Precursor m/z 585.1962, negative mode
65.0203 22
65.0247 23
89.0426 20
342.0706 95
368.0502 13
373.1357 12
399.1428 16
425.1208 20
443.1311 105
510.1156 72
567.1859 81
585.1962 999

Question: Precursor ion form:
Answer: [M-H]-
Question: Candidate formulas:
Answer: C26H31ClN8O6 (-3.5 ppm), C33H29F3N4OS (+3.5 ppm), C34H35ClN2O3S (-3.8 ppm); 352 CHNOPSFCl formulas within 5 ppm
Question: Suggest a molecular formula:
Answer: C34H35ClN2O3S
Question: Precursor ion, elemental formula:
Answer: C34H34ClN2O3S-
Question: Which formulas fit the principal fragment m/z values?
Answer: 567.1859 C34H32ClN2O2S-
Question: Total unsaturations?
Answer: 18
Question: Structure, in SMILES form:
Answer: CC(C)(C)Sc1c(CC(C)(C)C(=O)O)n(Cc2ccc(Cl)cc2)c2ccc(OCc3ccc4ccccc4n3)cc12
Question: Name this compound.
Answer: Quiflapon
Question: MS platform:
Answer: Orbitrap ID-X
Question: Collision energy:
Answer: 20% (normalized)
